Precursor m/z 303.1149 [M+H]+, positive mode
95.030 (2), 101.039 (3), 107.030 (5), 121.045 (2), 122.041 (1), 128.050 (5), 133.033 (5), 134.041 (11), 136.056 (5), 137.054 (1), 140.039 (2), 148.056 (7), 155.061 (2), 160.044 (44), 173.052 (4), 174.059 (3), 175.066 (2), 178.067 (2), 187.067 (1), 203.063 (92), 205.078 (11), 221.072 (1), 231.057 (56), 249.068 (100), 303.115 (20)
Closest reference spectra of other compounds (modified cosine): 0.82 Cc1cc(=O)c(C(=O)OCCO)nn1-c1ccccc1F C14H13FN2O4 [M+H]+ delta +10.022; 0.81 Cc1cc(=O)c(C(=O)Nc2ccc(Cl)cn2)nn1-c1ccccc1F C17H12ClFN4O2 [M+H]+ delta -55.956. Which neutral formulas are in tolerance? C16H15FN2O3 (+3.2 ppm), C9H18N8S2 (-6.5 ppm), C13H19FN2O3S (-8.0 ppm), C12H24Cl2O4 (+8.1 ppm), C14H23O3PS (-9.7 ppm); 51 CHNOPSFCl formulas within 10 ppm. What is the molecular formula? C16H15FN2O3. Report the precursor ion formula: C16H16FN2O3+. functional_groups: ester; benzene ring; aryl fluoride. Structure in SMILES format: c1(-n2nc(C(=O)OCC3CC3)c(=O)cc2C)ccccc1F. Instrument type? Bruker timsTOF Pro 2. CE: stepped 20/40/60 eV. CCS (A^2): 166.9.
